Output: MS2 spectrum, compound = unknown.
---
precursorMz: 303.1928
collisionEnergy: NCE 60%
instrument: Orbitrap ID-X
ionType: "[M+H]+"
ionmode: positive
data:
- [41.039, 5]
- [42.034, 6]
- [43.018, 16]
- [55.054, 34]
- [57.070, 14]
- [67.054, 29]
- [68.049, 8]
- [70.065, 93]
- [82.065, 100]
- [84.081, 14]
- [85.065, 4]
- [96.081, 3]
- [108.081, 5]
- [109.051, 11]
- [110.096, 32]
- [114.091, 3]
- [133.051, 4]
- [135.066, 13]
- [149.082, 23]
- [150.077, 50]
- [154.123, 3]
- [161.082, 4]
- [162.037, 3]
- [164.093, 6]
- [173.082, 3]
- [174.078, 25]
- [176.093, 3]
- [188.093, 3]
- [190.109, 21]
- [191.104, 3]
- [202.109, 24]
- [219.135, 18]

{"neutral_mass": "302.1855", "formula": "C15H22N6O", "rdbe": "8", "smiles": "Cc1nnc2c(NC3CCN(C4CCOCC4)C3)nccn12"}
